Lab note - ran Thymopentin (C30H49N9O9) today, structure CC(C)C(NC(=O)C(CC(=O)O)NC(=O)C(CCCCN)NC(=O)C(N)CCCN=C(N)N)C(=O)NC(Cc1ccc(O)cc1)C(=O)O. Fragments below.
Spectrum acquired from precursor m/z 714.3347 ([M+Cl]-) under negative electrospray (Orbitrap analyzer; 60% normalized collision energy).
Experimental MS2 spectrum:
82.029[11%] C4H4NO-;98.024[14%] C4H4NO2-;119.049[100%];144.114[15%] C6H14N3O-;151.087[18%];152.071[26%];163.039[14%];169.097[13%];180.066[58%];191.081[18%];240.182[28%] C11H22N5O-;258.192[54%] C11H24N5O2-
